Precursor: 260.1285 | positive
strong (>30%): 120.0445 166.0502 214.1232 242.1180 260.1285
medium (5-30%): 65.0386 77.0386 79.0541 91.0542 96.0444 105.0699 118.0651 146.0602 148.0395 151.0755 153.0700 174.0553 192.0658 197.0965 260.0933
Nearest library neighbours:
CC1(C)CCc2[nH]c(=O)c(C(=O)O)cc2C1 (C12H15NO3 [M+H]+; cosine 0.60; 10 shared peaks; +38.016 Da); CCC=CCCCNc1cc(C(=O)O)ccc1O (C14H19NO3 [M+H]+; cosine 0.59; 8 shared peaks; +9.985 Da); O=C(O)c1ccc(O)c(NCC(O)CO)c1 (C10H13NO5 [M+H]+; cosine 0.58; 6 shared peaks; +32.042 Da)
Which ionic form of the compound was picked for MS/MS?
[M+H-H2O]+
Give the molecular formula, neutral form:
C15H19NO4
Which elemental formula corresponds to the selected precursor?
C15H18NO3+
NEUTRAL_LOSSES:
H2O (water) to 242.1180, CH2O2 (formic acid (or H2O + CO)) to 214.1232
To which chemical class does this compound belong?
Lipids and lipid-like molecules > Prenol lipids > Terpene lactones
Suggested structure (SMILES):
CC(=CC(=O)CC12C(=O)OC3(C)CCC1CC32)C(N)=O
Identified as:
Pinthunamide
MS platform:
Orbitrap ID-X, MSn scans merged into one pseudo-MS2
Collision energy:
stepped or merged NCE 20/30/40/60
